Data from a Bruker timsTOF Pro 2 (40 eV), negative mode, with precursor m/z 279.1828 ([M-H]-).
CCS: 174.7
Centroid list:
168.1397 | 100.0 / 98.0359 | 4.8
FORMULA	C14H24N4O2
FRAGMENTS	168.1397 C10H18NO-; 98.0359 C3H4N3O-
SMILES	CC1CC(C(=O)NCc2n[nH]c(=O)n2C)CC(C)(C)C1
